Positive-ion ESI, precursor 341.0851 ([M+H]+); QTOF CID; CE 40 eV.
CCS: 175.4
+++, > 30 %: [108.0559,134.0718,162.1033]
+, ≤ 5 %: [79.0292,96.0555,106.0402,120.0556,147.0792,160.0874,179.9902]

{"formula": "C12H16N6O2S2", "fragments": "162.1033 C9H12N3+, 160.0874 C9H10N3+, 134.0718 C7H8N3+, 108.0559 C5H6N3+, 96.0555 C4H6N3+", "smiles": "NS(=O)(=O)c1cnc(NC2CCN(c3ncccn3)CC2)s1"}
